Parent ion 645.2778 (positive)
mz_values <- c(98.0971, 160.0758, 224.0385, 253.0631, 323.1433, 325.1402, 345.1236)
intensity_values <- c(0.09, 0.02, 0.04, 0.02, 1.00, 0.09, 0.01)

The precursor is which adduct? [2M+H]+. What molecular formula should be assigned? C16H22N2O3S. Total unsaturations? 7. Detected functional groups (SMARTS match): amide; sulfonamide; benzene ring. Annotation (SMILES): c1cc2c(cc1S(=O)(=O)N1CCCCCC1)N(C(C)=O)CC2. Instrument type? Bruker timsTOF Pro 2. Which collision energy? 40 eV. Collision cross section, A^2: 244.2.
